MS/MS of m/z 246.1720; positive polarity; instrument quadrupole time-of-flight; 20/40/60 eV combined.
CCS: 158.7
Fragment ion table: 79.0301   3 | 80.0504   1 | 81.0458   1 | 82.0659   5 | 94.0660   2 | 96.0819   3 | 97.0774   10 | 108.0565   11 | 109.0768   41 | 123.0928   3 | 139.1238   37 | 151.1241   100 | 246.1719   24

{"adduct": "[M+H]+", "formula": "C13H19N5", "smiles": "CCCn1nc(C)c(CNc2cnccn2)c1C"}
